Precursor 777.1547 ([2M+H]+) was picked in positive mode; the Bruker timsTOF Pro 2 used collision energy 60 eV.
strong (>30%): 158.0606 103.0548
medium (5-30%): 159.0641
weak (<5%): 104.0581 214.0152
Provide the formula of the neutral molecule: C18H16N2O6S
2D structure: COc1ccc(C(=O)OCc2ncc(-c3ccccc3)o2)cc1S(N)(=O)=O
